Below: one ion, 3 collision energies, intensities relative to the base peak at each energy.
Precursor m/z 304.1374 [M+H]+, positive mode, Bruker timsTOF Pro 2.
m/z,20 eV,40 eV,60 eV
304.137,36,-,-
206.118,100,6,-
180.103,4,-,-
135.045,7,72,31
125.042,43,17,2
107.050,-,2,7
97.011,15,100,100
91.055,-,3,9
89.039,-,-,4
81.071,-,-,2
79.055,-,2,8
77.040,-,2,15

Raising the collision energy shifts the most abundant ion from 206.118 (C12H16NO2+) to 97.011 (C5H5S+).
Q: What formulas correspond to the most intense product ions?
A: 206.118 C12H16NO2+, 135.045 C8H7O2+, 125.042 C7H9S+, 97.011 C5H5S+, 77.040 C6H5+
Q: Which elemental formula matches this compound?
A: C17H21NO2S
Q: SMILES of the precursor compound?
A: CCN(Cc1cccc(C(=O)O)c1)C(C)Cc1ccsc1
